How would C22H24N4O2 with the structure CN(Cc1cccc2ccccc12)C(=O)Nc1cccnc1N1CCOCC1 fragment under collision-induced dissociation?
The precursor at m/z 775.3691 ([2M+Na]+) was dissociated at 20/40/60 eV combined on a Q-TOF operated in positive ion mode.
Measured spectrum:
| m/e | relative abundance |
| :-: | :-: |
| 194.096 | 260 |
| 228.079 | 27 |
| 399.180 | 1000 |
CCS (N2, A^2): 266.3
